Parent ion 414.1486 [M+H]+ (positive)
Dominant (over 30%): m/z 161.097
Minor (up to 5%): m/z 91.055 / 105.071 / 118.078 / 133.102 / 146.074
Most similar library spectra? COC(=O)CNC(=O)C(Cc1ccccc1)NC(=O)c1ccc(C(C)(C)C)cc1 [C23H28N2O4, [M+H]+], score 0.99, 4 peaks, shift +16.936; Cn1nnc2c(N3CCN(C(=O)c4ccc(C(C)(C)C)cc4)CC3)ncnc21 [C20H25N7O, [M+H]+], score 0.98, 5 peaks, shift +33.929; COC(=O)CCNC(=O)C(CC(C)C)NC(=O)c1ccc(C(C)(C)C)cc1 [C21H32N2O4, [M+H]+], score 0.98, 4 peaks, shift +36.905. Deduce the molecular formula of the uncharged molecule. C21H23N3O4S. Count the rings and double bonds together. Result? 12. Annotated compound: 5-amino-1-(4-methylbenzenesulfonyl)-1H-pyrazol-3-yl 4-tert-butylbenzoate. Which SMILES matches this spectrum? Cc1ccc(S(=O)(=O)n2nc(OC(=O)c3ccc(C(C)(C)C)cc3)cc2N)cc1. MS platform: Bruker timsTOF Pro 2. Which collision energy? 40 eV. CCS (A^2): 206.0.
